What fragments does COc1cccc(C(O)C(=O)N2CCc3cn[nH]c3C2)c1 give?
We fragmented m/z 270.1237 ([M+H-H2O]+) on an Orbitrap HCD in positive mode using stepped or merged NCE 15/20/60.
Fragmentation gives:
strong (>30%): 122.071 242.129
medium (5-30%): 91.054 95.061 121.065 148.076 270.124
weak (<5%): 68.050 80.050 95.049 105.045 117.058 133.053 201.080
